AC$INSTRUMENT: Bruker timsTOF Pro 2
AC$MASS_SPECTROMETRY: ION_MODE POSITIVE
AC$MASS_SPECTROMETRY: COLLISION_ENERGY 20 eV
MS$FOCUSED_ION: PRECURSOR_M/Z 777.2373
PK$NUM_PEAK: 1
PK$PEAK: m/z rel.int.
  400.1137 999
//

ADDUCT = [2M+Na]+
NEUTRAL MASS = 377.1239
FORMULA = C20H18F3NO3
PRECURSOR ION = C40H36F6N2NaO6+
